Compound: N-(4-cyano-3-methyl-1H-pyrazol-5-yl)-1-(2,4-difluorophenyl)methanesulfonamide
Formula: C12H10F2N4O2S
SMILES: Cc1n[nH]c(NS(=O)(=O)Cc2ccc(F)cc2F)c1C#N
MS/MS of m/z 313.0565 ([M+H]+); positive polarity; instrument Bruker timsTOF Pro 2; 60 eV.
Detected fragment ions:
m/z | 127.036 | 101.020 | 107.029 | 135.067 | 108.055 | 77.039
Relative intensity | 100 | 16 | 13 | 3 | 3 | 2
